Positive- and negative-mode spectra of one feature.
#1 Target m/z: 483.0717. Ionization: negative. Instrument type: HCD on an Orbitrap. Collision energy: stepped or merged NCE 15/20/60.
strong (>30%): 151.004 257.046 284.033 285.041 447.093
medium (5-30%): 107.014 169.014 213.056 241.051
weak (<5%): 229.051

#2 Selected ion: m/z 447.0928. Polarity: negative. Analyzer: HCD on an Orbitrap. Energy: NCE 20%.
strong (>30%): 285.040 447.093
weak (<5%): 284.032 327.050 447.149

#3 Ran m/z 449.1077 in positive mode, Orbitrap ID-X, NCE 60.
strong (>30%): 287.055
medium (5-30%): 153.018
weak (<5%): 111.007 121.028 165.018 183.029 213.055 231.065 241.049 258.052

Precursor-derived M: 448.1023 from 483.0717 as [M+Cl]-, 448.1001 from 447.0928 as [M-H]-, 448.1004 from 449.1077 as [M+H]+.
Q: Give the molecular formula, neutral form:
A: C21H20O11
Q: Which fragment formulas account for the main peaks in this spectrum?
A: from the [M+H]+ precursor, 287.055 C15H11O6+; 165.018 C8H5O4+; 153.018 C7H5O4+
Q: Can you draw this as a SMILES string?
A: O=c1c(O)c(-c2ccc(O)cc2)oc2cc(OC3OC(CO)C(O)C(O)C3O)cc(O)c12
Q: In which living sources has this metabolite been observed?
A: Sedum sarmentosum, Maclura pomifera, Maclura cochinchinensis, Wisteria floribunda and 28 more
